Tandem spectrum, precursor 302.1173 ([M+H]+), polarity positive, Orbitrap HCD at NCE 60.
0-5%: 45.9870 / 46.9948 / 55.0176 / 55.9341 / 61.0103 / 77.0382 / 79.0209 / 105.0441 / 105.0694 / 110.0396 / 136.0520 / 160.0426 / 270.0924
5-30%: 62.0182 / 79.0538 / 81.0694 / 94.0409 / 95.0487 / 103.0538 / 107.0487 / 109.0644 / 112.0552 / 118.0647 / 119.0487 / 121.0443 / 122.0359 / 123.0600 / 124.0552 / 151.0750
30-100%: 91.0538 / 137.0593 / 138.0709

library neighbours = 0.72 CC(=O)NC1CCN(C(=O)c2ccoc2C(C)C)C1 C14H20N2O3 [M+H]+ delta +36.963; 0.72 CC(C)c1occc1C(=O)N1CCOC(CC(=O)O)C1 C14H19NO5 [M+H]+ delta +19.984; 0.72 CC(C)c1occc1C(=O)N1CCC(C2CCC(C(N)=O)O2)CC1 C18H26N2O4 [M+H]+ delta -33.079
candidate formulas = C11H17FN5O2P (-1.2 ppm), C15H18F3NS (-3.9 ppm), C17H16FNO3 (-4.6 ppm); 23 CHNOPSFCl formulas within 5 ppm
formula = C17H16FNO3
precursor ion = C17H17FNO3+
rdbe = 10
groups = lactam; methoxy; benzene ring; aryl fluoride
smiles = N1(c2ccccc2F)Cc2cccc(OC)c2OC(C)C1=O
